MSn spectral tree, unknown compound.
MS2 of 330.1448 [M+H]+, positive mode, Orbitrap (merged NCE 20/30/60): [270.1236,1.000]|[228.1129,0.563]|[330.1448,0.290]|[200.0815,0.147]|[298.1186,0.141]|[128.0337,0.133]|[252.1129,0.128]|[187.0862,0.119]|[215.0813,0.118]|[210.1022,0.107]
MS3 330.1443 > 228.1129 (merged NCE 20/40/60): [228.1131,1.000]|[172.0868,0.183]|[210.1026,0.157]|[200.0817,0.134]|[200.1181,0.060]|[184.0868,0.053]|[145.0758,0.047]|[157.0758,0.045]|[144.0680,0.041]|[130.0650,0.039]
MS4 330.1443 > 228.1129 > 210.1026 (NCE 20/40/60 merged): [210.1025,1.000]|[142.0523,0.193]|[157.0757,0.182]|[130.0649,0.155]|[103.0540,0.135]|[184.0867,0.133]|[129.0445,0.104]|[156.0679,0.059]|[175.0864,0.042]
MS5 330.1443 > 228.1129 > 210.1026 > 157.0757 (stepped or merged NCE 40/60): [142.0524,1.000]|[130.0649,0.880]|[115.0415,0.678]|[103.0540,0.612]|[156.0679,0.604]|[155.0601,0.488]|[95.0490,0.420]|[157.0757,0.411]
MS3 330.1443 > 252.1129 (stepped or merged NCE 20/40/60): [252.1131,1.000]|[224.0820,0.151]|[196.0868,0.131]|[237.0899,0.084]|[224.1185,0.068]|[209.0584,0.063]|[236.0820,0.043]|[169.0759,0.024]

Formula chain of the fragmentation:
C17H20N3O4+ -(C4H6O3)-> C13H14N3O+ -(H2O)-> C13H12N3+ -(C3H3N)-> C10H9N2+
C17H20N3O4+ -(C2H6O3)-> C15H14N3O+
Question: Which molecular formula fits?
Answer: C17H19N3O4
Question: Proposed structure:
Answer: COCC(=O)N1CCCc2ccc(NC(=O)c3cc(C)on3)cc21
